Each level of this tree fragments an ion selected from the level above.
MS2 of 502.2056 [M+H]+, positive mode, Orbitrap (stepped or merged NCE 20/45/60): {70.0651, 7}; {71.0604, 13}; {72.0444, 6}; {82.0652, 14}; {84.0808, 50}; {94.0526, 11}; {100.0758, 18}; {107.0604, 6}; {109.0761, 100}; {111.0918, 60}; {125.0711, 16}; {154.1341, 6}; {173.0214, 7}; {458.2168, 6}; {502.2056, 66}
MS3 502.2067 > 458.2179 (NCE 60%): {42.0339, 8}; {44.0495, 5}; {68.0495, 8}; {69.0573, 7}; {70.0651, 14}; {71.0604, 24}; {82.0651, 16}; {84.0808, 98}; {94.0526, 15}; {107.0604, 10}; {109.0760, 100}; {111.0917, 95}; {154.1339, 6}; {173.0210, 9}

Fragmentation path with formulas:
C25H27F3N5O3+ -(CO2)-> C24H27F3N5O+
Formula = C25H26F3N5O3
Class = Benzene and substituted derivatives / Anilides
Smiles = CN(C)c1nc(Cc2ccc(NC(=O)c3ccc(C(F)(F)F)cc3)cc2)nc(N(C)C)c1CC(=O)O
